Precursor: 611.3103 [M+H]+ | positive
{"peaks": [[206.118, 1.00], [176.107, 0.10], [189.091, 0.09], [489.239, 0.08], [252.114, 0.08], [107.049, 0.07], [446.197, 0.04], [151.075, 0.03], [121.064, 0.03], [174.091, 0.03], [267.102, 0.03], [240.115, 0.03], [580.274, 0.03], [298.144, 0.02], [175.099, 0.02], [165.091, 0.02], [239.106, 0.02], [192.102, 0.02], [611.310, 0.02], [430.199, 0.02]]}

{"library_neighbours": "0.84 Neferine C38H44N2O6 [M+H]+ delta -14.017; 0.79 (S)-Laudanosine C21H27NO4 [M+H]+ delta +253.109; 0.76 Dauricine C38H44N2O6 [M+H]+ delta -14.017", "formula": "C37H42N2O6", "fragments": "489.239 C29H33N2O5+; 446.197 C27H28NO5+; 252.114 C17H16O2+; 206.118 C12H16NO2+; 189.091 C12H13O2+; 176.107 C11H14NO+; 151.075 C9H11O2+; 107.049 C7H7O+", "diagnostic_ions": "121.064 = methoxybenzyl; 107.049 = hydroxybenzyl", "class": "Benzylisoquinolines", "smiles": "COc1cc2c(cc1OC)C(Cc1ccc(O)c(Oc3cc4c(cc3OC)CCN(C)C4Cc3ccc(O)cc3)c1)N(C)CC2", "name": "Liensinine", "main_genus": "Nelumbo", "instrument": "Orbitrap ID-X", "collision_energy": "45% (normalized)"}
